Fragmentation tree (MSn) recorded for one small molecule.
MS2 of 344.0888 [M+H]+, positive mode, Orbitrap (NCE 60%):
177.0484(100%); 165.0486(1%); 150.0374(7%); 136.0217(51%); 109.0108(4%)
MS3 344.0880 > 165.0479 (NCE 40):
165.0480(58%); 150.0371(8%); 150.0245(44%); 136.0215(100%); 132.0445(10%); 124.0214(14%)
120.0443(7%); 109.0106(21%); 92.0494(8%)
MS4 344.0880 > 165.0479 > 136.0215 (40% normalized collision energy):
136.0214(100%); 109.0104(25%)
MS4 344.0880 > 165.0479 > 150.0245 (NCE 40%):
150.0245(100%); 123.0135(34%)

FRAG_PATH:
C17H18N3OS2+ -(C9H9NOS)-> C8H9N2S+ -(CH3N)-> C7H6NS+
C17H18N3OS2+ -(C9H9NOS)-> C8H9N2S+ -(CH3)-> C7H6N2S+
- So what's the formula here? C17H17N3OS2
- Which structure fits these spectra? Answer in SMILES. O=C(CN(C)c1nc2ccccc2s1)Nc1ccccc1SC
